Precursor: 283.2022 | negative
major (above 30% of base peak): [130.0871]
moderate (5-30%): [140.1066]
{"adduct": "[M-H]-", "formula": "C15H28N2O3", "fragments": "140.1066 C8H14NO-; 130.0871 C6H12NO2-", "smiles": "CCC(C)C(NC(=O)C(C)N1CCCCCC1)C(=O)O", "name": "(2S,3S)-2-[2-(azepan-1-yl)propanamido]-3-methylpentanoic acid", "instrument": "Bruker timsTOF Pro 2", "collision_energy": "40 eV", "ccs": "174.4"}
